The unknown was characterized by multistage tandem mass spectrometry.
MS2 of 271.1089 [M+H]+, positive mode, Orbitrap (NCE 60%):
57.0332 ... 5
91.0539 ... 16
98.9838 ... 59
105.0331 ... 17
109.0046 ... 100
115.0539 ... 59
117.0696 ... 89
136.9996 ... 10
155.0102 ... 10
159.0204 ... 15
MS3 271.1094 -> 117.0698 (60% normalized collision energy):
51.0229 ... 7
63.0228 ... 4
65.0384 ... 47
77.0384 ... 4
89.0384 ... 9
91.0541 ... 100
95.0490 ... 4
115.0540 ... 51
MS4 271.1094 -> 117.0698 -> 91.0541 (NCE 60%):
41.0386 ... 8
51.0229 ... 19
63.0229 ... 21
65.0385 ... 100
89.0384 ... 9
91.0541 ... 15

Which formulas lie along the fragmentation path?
C13H20O4P+ -(C4H11O4P)-> C9H9+ -(C2H2)-> C7H7+
FORMULA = C13H19O4P
SMILES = CCOP(=O)(OCC)C(C)C(=O)c1ccccc1
